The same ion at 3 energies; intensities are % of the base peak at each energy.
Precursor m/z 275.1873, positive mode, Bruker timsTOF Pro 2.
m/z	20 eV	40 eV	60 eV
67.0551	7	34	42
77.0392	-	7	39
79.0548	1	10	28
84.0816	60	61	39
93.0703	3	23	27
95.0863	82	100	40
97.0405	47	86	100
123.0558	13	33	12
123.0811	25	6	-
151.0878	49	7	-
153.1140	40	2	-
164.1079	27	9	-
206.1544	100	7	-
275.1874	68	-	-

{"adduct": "[M+H]+", "fragments": "206.1544 C13H20NO+; 164.1079 C10H14NO+; 153.1140 C7H13N4+; 123.0811 C8H11O+; 95.0863 C7H11+; 93.0703 C7H9+; 84.0816 C5H10N+; 79.0548 C6H7+", "formula": "C15H22N4O", "smiles": "C1(C(C(=O)N2CCC(n3ccnn3)CC2)C2CC2)CC1", "name": "2,2-dicyclopropyl-1-[4-(1H-1,2,3-triazol-1-yl)piperidin-1-yl]ethan-1-one"}
